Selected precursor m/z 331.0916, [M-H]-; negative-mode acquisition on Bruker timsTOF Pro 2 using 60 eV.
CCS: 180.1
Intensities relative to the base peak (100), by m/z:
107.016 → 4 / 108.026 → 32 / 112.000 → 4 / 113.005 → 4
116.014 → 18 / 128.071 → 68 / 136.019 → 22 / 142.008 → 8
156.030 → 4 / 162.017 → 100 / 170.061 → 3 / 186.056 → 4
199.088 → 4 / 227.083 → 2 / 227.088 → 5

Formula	C14H15F3N2O4
Smiles	c1cc(C(F)(F)F)c(=O)n(CC(=O)N2CCC(C(=O)O)CC2)c1
